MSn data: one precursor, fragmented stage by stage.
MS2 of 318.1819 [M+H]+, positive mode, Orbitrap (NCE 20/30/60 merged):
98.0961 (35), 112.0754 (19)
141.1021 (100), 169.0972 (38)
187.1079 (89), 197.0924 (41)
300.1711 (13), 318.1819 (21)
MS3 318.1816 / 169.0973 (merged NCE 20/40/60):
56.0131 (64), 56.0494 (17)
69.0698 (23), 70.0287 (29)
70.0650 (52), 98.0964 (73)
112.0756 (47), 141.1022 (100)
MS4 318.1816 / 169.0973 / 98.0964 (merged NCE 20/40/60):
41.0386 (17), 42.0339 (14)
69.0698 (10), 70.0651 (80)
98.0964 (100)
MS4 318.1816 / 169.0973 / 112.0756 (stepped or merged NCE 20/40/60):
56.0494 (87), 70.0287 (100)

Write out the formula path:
C17H24N3O3+, minus C9H11NO gives C8H13N2O2+, minus C2HNO2 gives C6H12N+
C17H24N3O3+, minus C9H11NO gives C8H13N2O2+, minus C2H3NO gives C6H10NO+
Formula: C17H23N3O3
Smiles: CCC1(CC)NC(=O)N(CC(=O)Nc2cc(C)cc(C)c2)C1=O
